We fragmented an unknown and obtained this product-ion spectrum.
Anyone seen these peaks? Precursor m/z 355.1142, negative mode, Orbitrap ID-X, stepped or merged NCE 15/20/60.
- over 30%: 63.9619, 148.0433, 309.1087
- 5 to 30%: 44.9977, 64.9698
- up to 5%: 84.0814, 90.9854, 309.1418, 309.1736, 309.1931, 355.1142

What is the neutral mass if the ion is [M+HCOO]-? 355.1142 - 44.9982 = 310.1160 Da.
Of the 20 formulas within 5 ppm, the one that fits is C12H20F2N2O3S (-0.9 ppm, RDBE 3).
Formulas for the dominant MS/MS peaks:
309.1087 C12H19F2N2O3S-, loss of formic acid from the adduct (CH2O2)
148.0433 C5H10NO2S-, loss of C8H11F2NO3
64.9698 HO2S-, loss of C13H20F2N2O3
63.9619 O2S-, loss of C13H21F2N2O3
Correct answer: O=C(NC1CCC(F)(F)CC1)N1CCCS(=O)(=O)CC1 with formula C12H20F2N2O3S
